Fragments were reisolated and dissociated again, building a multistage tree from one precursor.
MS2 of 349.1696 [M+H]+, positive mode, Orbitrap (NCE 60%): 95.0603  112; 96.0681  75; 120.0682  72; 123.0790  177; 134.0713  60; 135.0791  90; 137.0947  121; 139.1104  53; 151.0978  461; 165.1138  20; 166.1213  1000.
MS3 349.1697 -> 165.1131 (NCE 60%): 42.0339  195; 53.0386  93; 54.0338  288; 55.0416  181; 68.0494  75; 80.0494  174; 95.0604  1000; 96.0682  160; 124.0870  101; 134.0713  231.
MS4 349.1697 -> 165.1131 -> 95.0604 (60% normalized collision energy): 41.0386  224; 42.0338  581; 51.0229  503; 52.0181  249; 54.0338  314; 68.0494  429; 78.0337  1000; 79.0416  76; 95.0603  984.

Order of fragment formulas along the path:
C17H25N4O2S+ -(C9H12O2S)-> C8H13N4+
1. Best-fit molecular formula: C17H24N4O2S
2. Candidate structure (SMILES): Cc1cc(C)c(S(=O)(=O)Nc2c(C)nc(N(C)C)nc2C)cc1C
